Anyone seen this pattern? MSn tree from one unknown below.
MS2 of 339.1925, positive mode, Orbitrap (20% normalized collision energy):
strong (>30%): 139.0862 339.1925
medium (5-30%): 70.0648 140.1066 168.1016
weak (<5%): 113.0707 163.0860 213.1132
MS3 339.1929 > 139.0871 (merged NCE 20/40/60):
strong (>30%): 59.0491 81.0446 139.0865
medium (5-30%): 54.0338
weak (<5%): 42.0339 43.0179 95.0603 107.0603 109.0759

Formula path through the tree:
C18H23N6O+ -(C11H12N4)-> C7H11N2O+
Selected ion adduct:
[M+H]+
Formula:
C18H22N6O
Which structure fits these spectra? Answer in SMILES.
n1cccc(-c2nc(C)c(C)c(NCc3cnn(CCOC)c3)n2)c1
